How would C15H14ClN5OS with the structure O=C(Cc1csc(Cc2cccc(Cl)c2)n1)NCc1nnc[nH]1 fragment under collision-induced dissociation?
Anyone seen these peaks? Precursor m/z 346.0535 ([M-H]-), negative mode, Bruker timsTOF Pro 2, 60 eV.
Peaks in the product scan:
180.9746 6
150.0118 72
97.0525 100 C3H5N4-
81.0339 37
68.0252 22 C2H2N3-
CCS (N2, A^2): 180.3
